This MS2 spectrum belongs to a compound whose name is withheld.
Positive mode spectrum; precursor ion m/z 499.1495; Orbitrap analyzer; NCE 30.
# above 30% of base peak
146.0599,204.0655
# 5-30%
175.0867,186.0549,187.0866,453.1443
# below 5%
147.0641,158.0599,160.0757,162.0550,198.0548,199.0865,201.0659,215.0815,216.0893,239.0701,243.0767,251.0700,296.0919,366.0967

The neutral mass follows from [M+H]+ as 499.1495 - 1.0073 = 498.1422 Da.
5 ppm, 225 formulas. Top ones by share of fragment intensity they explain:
C18H20F2N8O7 -0.2 ppm, 100%
C20H26N4O9S +0.3 ppm, 100%
C23H23ClN6O5 +0.8 ppm, 100%
C28H22N2O7 -1.0 ppm, 100%
Coverage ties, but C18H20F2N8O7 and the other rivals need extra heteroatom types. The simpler C28H22N2O7 is right (-1.0 ppm; RDBE 19).
Peak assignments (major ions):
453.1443 C27H21N2O5+, loss of formic acid (or H2O + CO) (CH2O2)
204.0655 C11H10NO3+, loss of C17H13NO4
187.0866 C11H11N2O+, loss of C17H12O6
186.0549 C11H8NO2+, loss of C17H15NO5
175.0867 C10H11N2O+, loss of C18H12O6
158.0599 C10H8NO+, loss of C18H15NO6
146.0599 C9H8NO+, loss of C19H15NO6
Fragment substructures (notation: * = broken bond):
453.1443 *C(Cc1c[nH]c2ccc(O)cc12)NC(=O)COc1ccc2c(-c3ccccc3)cc(=O)oc2c1
204.0655 *C(Cc1c[nH]c2ccc(O)cc12)C(=O)O
175.0867 *NC(*)Cc1c[nH]c2ccc(O)cc12
158.0599 *C(*)Cc1c[nH]c2ccc(O)cc12
Assigned: EiM07-29406 / C28H22N2O7 / O=C(COc1ccc2c(-c3ccccc3)cc(=O)oc2c1)NC(Cc1c[nH]c2ccc(O)cc12)C(=O)O
